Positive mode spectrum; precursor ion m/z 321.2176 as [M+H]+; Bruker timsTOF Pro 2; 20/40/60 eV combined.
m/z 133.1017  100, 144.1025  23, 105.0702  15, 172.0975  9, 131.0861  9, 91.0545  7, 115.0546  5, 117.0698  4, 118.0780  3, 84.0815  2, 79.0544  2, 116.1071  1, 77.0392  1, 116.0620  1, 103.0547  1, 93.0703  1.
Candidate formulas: C18H28N2O3 (+1.0 ppm), C16H30F2N2S (+1.7 ppm), C11H25FN8O2 (+5.9 ppm), C18H28F4 (-7.5 ppm), C15H32N2O3S (-9.5 ppm); 15 CHNOPSFCl formulas within 10 ppm
Formula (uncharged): C18H28N2O3
Determine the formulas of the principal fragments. 172.0975 C8H14NO3+; 144.1025 C7H14NO2+; 133.1017 C10H13+; 131.0861 C10H11+; 105.0702 C8H9+
Substructures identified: amide; methoxy; benzene ring
SMILES: COCC(=O)NC(C(=O)NC(C)c1cc(C)ccc1C)C(C)C
